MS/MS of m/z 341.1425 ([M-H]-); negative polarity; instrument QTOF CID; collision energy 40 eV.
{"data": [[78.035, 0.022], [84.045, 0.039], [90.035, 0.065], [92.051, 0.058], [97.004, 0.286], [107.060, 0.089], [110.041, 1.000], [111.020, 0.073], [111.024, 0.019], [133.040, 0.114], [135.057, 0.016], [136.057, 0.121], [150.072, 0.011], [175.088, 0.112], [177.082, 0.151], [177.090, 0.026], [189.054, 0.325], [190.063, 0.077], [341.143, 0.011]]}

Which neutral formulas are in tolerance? C11H19FN10S (-0.3 ppm), C18H19FN4O2 (+1.7 ppm), C16H24FN2O3P (-3.2 ppm), C13H28ClN2O4P (+6.6 ppm); 55 CHNOPSFCl formulas within 10 ppm. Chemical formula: C18H19FN4O2. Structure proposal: O=C(NCc1ccccn1)NC1CCCN(c2cccc(F)c2)C1=O.
